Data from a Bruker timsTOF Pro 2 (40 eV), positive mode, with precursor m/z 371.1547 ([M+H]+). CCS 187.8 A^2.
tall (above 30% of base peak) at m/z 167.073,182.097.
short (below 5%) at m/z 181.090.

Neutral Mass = 370.1463
Formula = C19H22N4O2S
Fragments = 182.097 C13H12N+; 167.073 C12H9N+
Smiles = Cc1ccc(C(NS(=O)(=O)c2c(C)nn(C)c2C)c2ccccn2)cc1
